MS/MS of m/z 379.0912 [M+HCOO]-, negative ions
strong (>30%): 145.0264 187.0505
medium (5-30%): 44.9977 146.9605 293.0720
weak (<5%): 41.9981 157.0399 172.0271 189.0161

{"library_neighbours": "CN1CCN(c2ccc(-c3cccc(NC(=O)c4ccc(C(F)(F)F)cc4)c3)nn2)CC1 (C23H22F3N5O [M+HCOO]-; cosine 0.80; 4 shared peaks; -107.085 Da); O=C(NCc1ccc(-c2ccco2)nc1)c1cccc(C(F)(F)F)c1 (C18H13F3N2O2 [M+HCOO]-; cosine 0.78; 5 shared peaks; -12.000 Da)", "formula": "C17H13F3N2O2", "fragments": "293.0720 C17H10FN2O2-, 187.0505 C10H7N2O2-, 145.0264 C7H4F3-", "smiles": "CN1C(=O)Cc2cc(NC(=O)c3ccccc3C(F)(F)F)ccc21", "instrument": "Orbitrap ID-X", "collision_energy": "NCE 60"}
